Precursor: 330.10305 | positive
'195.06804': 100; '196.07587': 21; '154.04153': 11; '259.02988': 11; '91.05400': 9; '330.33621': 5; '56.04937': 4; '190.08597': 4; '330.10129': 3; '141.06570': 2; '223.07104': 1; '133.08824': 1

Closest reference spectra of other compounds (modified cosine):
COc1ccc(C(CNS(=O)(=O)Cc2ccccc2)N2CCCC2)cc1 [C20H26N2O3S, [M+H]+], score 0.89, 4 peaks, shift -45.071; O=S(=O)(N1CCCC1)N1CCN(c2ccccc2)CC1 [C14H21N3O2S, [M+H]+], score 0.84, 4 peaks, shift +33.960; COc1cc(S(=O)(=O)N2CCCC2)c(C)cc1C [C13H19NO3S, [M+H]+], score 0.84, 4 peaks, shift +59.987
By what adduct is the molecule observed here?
[M+H]+
Formulas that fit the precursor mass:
C14H20ClN3O2S (-2.1 ppm), C9H14F3N5O5 (+3.3 ppm), C14H17ClF5N (-3.6 ppm); 29 CHNOPSFCl formulas within 5 ppm
What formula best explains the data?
C14H20ClN3O2S
In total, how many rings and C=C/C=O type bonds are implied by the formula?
6
Give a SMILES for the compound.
O=S(=O)(N1CCCC1)N1CCN(c2ccc(Cl)cc2)CC1
Instrument:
Orbitrap ID-X
Energy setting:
NCE 30
